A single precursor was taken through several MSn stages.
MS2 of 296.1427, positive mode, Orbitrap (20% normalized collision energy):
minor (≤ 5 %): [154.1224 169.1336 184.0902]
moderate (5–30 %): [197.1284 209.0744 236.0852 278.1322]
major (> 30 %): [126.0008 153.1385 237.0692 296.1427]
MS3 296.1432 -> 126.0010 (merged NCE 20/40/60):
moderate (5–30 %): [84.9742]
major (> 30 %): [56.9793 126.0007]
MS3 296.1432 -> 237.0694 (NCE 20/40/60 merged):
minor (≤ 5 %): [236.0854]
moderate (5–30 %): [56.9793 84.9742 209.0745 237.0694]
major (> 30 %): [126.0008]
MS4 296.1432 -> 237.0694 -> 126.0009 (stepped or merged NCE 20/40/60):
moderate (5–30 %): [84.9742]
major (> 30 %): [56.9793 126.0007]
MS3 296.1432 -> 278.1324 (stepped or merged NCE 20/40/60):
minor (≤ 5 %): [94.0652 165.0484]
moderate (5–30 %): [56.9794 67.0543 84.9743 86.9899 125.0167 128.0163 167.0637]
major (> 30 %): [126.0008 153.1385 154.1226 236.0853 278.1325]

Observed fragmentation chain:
C14H22N3O2S+ -(C9H18N2O)-> C5H4NOS+
C14H22N3O2S+ -(C3H9N)-> C11H13N2O2S+ -(C6H9NO)-> C5H4NOS+
C14H22N3O2S+ -(H2O)-> C14H20N3OS+
adduct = [M+H]+
formula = C14H21N3O2S
smiles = CCCNC(=O)C1CCCN(C(=O)c2csnc2C)C1
